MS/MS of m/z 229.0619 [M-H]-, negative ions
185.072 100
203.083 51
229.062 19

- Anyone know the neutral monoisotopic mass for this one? 230.0691
- Formulas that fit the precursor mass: C12H10N2O3 (+0.1 ppm), C9H14ClF3O (+2.8 ppm), C7H11ClN6O (+3.9 ppm), C6H11N6O2P (+4.6 ppm), C9H11FN2O4 (-4.8 ppm); 10 CHNOPSFCl formulas within 5 ppm
- Formula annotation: C12H10N2O3
- Main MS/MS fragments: 185.072 C11H9N2O-
- Tentative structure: COc1ccccc1-c1ncc(C(=O)O)cn1
- MS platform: Orbitrap ID-X
- Which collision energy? 15% (normalized)
